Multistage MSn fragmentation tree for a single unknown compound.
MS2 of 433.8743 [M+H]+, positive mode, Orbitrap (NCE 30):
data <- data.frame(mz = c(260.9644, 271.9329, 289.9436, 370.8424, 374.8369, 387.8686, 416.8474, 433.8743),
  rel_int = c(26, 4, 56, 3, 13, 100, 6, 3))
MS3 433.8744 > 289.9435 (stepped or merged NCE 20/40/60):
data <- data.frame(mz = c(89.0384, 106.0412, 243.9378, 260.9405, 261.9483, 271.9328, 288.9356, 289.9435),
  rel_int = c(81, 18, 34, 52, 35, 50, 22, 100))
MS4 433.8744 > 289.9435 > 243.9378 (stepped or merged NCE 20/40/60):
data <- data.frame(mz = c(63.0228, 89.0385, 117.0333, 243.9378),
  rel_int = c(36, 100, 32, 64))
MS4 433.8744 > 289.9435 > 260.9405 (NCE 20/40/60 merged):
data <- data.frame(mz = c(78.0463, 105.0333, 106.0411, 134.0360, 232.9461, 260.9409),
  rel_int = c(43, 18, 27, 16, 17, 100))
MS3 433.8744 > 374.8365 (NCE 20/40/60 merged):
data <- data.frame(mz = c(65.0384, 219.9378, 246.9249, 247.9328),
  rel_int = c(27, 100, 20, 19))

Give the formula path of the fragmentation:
C9H10I2NO3+ -(H3IN)-> C9H7IO3+ -(CH2O2)-> C8H5IO+
C9H10I2NO3+ -(H3IN)-> C9H7IO3+ -(CHO)-> C8H6IO2+
C9H10I2NO3+ -(C2H5NO)-> C7H5I2O2+
FORMULA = C9H9I2NO3
CLASS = Organic acids and derivatives / Carboxylic acids and derivatives
NP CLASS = Amino acids and Peptides; Small peptides
NAME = 3,5-Diiodo-L-tyrosine
SMILES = NC(Cc1cc(I)c(O)c(I)c1)C(=O)O
MAIN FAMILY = Hominidae
